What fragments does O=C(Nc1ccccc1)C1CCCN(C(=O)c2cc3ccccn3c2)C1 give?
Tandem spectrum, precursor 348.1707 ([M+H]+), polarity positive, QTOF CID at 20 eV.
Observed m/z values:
m/z	144.045	187.124	231.113	255.113	348.171
I	100	8	3	70	53
Ion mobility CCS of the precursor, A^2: 187.8
